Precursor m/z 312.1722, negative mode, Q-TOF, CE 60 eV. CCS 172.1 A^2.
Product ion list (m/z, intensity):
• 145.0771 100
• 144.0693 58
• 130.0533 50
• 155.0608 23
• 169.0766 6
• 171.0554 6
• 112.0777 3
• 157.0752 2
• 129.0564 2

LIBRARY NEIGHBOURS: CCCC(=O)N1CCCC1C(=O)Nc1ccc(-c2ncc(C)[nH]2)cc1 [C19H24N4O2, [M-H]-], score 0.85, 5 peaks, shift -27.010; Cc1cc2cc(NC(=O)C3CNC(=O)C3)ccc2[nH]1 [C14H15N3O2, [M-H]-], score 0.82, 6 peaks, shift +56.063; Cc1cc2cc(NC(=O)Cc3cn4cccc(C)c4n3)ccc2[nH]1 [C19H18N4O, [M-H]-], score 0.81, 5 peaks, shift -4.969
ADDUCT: [M-H]-
CANDIDATE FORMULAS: C18H23N3O2 (+1.4 ppm), C16H28NO3P (-3.8 ppm), C12H28ClN3O4 (+8.4 ppm); 25 CHNOPSFCl formulas within 10 ppm
FORMULA: C18H23N3O2
FRAGMENTS: 171.0554 C10H7N2O-; 169.0766 C11H9N2-; 155.0608 C10H7N2-; 145.0771 C9H9N2-; 144.0693 C9H8N2-; 130.0533 C8H6N2-
GROUPS: amide, benzene ring, indole
SMILES: c1cc(NC(=O)CCNC(=O)C2CCCC2)cc2cc(C)[nH]c12
NAME: 3-(cyclopentylformamido)-N-(2-methyl-1H-indol-5-yl)propanamide
